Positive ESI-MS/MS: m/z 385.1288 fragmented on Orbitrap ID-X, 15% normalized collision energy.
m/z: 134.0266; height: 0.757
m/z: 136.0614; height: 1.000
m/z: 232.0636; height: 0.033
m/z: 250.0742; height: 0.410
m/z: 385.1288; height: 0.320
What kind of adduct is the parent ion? [M+H]+
Formulas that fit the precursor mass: C14H20N6O5S (-0.2 ppm), C12H22F2N6O2S2 (+0.4 ppm), C16H17N8O2P (+0.8 ppm), C12H22FN4O7P (+1.3 ppm), C13H24F4O6S (-3.8 ppm); 67 CHNOPSFCl formulas within 5 ppm
Which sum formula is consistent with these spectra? C14H20N6O5S
Q: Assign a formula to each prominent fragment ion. 250.0742 C9H16NO5S+; 136.0614 C5H6N5+; 134.0266 C4H8NO2S+
Classification: Nucleosides, nucleotides, and analogues > 5-deoxyribonucleosides > 5-deoxy-5-thionucleosides
Natural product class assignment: Carbohydrates; Nucleosides; Purine nucleos(t)ides
What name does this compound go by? S-adenosylhomocysteine
2D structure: Nc1ncnc2c1ncn2C1OC(CSCCC(N)C(=O)O)C(O)C1O
Reported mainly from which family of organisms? Hominidae
